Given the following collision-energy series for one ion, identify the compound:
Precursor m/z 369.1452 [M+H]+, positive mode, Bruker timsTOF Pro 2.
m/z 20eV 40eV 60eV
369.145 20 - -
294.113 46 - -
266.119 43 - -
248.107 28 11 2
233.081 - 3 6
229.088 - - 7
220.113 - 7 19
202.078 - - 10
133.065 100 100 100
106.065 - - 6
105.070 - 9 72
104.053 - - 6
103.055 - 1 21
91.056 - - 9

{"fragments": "294.113 C18H16NO3+; 266.119 C17H16NO2+; 248.107 C17H14NO+; 220.113 C16H14N+; 133.065 C9H9O+; 105.070 C8H9+; 103.055 C8H7+", "formula": "C20H20N2O5", "smiles": "O=C(O)CNC(=O)Cc1ccc(NC(=O)C2OCCc3ccccc32)cc1"}
